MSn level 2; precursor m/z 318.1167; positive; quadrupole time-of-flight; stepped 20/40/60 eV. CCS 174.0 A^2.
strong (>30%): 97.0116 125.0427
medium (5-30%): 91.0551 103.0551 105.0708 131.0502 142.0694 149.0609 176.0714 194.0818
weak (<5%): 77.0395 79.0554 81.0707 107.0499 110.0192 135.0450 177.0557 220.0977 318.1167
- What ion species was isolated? [M+H]+
- Which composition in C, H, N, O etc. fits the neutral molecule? C17H19NO3S
- In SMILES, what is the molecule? CC(Cc1cccs1)NC(=O)CCc1ccc(C(=O)O)cc1
